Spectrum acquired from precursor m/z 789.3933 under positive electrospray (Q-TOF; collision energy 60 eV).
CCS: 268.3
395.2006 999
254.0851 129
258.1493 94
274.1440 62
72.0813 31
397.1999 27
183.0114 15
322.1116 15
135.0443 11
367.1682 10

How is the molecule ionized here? [2M+H]+. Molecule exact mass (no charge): 394.1926. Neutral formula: C20H30N2O4S. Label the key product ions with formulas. 258.1493 C16H20NO2+, 254.0851 C12H16NO3S+, 72.0813 C4H10N+. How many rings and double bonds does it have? 7. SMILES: CCN(CC)S(=O)(=O)c1ccc(C)c(C(=O)N2CCC3(CCCOC3)C2)c1.
